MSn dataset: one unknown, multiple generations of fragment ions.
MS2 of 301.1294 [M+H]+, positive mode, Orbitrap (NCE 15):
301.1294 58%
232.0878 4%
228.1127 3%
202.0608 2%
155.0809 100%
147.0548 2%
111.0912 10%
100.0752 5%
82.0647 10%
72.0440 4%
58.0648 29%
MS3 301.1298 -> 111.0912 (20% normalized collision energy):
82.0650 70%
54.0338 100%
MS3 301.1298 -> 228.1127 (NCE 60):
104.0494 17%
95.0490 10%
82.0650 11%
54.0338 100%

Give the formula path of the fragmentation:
C15H17N4O3+ -(C9H6N2O3)-> C6H11N2+
1. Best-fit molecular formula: C15H16N4O3
2. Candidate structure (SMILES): CCNC(=O)C1CN(C(=O)c2nnc(-c3ccccc3)o2)C1
3. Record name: N-ethyl-1-(5-phenyl-1,3,4-oxadiazole-2-carbonyl)azetidine-3-carboxamide
